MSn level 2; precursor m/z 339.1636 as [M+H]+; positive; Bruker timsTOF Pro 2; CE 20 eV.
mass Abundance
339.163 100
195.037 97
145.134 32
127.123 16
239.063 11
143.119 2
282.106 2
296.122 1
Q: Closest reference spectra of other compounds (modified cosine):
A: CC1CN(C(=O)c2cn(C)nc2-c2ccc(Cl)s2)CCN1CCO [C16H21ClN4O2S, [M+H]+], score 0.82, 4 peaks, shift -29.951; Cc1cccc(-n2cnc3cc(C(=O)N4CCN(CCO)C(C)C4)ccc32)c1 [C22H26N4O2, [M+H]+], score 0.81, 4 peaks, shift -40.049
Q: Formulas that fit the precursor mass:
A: C11H23F5N4S (-0.1 ppm), C13H21F3N4O3 (-0.7 ppm), C16H20F2N4O2 (+2.6 ppm), C15H22N4O5 (-8.0 ppm); 45 CHNOPSFCl formulas within 10 ppm
Q: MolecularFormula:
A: C16H20F2N4O2
Q: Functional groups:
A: amide; alcohol; tertiary amine; benzene ring; piperazine; imidazole
Q: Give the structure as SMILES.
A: CC1CN(CCO)CCN1C(=O)c1ccc2[nH]c(C(F)F)nc2c1
